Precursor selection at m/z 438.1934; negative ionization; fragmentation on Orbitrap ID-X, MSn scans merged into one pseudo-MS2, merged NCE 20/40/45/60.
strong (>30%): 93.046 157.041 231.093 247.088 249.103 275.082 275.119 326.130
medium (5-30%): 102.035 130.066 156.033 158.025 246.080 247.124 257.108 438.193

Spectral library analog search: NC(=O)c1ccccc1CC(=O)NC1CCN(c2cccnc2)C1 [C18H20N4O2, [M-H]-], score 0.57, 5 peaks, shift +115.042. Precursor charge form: [M-H]-. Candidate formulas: C26H25N5O2 (-0.3 ppm), C18H35ClN3O5P (+0.9 ppm), C17H33F4NO5S (-2.0 ppm); 61 CHNOPSFCl formulas within 5 ppm. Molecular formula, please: C26H25N5O2. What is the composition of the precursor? C26H24N5O2-. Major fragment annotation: 326.130 C21H16N3O-, 275.082 C17H11N2O2-, 249.103 C16H13N2O-, 247.088 C16H11N2O-, 157.041 C9H5N2O-. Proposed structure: C(=O)(Nc1c(C(=O)N2CCN(c3ccccn3)CC2)[nH]c2ccccc12)c1cccc(C)c1.
